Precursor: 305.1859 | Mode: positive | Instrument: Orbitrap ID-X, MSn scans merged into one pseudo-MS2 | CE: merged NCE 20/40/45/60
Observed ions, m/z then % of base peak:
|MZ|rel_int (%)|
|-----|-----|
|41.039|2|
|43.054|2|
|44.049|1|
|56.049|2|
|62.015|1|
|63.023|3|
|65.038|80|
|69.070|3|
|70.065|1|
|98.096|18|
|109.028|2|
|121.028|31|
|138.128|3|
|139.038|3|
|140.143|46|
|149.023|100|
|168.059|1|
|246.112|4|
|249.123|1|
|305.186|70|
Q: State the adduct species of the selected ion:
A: [M+H]+
Q: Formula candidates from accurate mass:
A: C17H24N2O3 (-0.2 ppm), C15H26F2N2S (+0.5 ppm), C10H24N8OS (-2.5 ppm); 8 CHNOPSFCl formulas within 5 ppm
Q: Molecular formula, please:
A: C17H24N2O3
Q: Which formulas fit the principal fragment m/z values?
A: 149.023 C8H5O3+, 140.143 C9H18N+, 121.028 C7H5O2+, 98.096 C6H12N+, 65.038 C5H5+
Q: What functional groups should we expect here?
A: amide; tertiary amine; benzene ring; piperidine
Q: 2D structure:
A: CC(C)N1CCC(CNC(=O)c2ccc3c(c2)OCO3)CC1
